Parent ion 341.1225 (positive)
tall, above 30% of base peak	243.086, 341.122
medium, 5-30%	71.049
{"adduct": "[M+H]+", "formula": "C15H15F3N4O2", "precursor_ion": "C15H16F3N4O2+", "fragments": "243.086 C10H10F3N4+, 71.049 C4H7O+", "groups": "amide; pyridine; pyrazole; trifluoromethyl", "smiles": "Cc1cc(NC(=O)C2CCCO2)n(-c2ccc(C(F)(F)F)cn2)n1", "name": "N-{3-methyl-1-[5-(trifluoromethyl)pyridin-2-yl]-1H-pyrazol-5-yl}oxolane-2-carboxamide", "instrument": "Bruker timsTOF Pro 2", "collision_energy": "20 eV", "ccs": "175.2"}
